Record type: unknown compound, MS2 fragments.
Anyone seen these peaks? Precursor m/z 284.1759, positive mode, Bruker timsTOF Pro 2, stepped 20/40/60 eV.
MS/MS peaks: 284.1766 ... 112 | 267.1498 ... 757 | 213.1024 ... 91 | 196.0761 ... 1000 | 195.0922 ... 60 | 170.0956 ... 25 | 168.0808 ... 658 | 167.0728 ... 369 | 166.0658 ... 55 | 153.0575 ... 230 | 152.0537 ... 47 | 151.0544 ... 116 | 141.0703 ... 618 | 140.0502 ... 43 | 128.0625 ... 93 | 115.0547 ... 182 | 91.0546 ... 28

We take [M+H]+, so the intact neutral weighs 284.1759 - 1.0073 = 283.1686 Da.
Candidates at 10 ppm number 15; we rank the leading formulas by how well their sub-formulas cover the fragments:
C17H21N3O +0.6 ppm, 98%
C7H19F2N9O +2.0 ppm, 82%
C9H25N5O3S +2.9 ppm, 78%
Top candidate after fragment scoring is C17H21N3O at +0.6 ppm with RDBE 9.
Can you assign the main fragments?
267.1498 C17H19N2O+, loss of ammonia (H3N)
213.1024 C13H13N2O+, loss of C4H9N
196.0761 C13H10NO+, loss of C4H12N2
195.0922 C13H11N2+, loss of C4H11NO
168.0808 C12H10N+, loss of C5H12N2O
167.0728 C12H9N+, loss of C5H13N2O
166.0658 C12H8N+, loss of C5H14N2O
153.0575 C11H7N+, loss of C6H15N2O
151.0544 C12H7+, loss of C5H15N3O
Here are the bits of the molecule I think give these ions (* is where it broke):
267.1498 *CC(C)(C)NC(=O)c1ccc(-c2ccccc2)nc1C
213.1024 *NC(=O)c1ccc(-c2ccccc2)nc1C
196.0761 *C(=O)c1ccc(-c2ccccc2)nc1C
168.0808 *c1ccc(-c2ccccc2)nc1C
It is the C17H21N3O compound drawn as CC(C)(CN)NC(=O)c1ccc(-c2ccccc2)nc1C.
